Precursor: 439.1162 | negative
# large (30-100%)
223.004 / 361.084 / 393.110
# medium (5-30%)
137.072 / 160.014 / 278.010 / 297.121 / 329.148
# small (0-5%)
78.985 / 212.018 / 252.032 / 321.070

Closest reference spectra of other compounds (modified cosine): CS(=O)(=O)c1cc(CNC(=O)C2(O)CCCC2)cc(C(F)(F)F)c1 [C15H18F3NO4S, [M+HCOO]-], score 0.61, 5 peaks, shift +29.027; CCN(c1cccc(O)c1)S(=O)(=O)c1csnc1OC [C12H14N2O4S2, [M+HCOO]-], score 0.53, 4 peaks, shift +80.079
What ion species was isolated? [M+HCOO]-
Best-fit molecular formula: C16H21F3N2O4S
Substructures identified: amide; sulfone; methoxy; secondary amine; benzene ring; piperidine; trifluoromethyl
What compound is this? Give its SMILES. COC1CNCCC1C(=O)NCc1cc(C(F)(F)F)cc(S(C)(=O)=O)c1
MS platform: Bruker timsTOF Pro 2
Collision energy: 40 eV
Collision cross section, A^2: 205.6
